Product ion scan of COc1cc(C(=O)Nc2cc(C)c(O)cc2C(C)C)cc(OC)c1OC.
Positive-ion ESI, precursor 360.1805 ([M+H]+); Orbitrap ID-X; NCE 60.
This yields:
Tall, above 30% of base peak: m/z 122.0598 [C7H8NO+] / 154.0622 [C8H10O3+] / 195.0650 [C10H11O4+]
Medium, 5-30%: m/z 79.0540 [C6H7+] / 109.0645 [C7H9O+] / 124.0516 [C7H8O2+] / 138.0673 [C8H10O2+] / 139.0388 / 139.0752 [C8H11O2+] / 152.0465 [C8H8O3+] / 167.0702 [C9H11O3+] / 174.0913 [C11H12NO+] / 185.0809
Short, below 5%: m/z 81.0332 / 81.0696 [C6H9+] / 95.0489
